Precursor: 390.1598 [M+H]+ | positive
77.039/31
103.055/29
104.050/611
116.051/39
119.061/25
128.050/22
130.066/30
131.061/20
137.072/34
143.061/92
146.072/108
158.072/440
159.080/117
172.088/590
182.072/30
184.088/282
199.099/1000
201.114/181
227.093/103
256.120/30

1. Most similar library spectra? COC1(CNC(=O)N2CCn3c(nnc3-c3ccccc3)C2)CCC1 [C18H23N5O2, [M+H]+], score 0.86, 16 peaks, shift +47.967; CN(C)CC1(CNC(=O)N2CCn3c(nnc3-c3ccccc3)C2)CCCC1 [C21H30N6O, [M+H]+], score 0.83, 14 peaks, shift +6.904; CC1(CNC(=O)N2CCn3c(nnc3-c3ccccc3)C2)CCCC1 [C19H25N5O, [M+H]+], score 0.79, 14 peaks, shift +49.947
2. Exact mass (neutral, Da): 389.1522
3. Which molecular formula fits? C18H23N5O3S
4. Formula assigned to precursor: C18H24N5O3S+
5. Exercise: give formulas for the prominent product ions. 201.114 C11H13N4+, 199.099 C11H11N4+, 184.088 C11H10N3+, 172.088 C10H10N3+, 158.072 C9H8N3+
6. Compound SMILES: CS(=O)(=O)CC1(CNC(=O)N2CCn3c(nnc3-c3ccccc3)C2)CC1
7. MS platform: Bruker timsTOF Pro 2
8. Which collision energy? 60 eV
9. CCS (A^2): 184.4
